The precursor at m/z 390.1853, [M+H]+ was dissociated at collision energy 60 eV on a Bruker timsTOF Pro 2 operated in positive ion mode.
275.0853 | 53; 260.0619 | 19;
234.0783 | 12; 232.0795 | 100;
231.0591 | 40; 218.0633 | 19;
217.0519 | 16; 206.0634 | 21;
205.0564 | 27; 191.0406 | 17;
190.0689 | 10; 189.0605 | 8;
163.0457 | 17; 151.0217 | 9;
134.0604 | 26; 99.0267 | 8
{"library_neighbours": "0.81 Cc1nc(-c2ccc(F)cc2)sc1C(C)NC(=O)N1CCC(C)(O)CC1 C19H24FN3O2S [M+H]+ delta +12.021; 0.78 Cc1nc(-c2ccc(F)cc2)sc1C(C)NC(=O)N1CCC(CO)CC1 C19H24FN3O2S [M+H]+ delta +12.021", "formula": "C20H27N3O3S", "fragments": "275.0853 C14H15N2O2S+, 232.0795 C13H14NOS+, 231.0591 C12H11N2OS+", "smiles": "COc1ccc(-c2nc(C)c(C(C)NC(=O)N3CCC(C)(O)CC3)s2)cc1"}
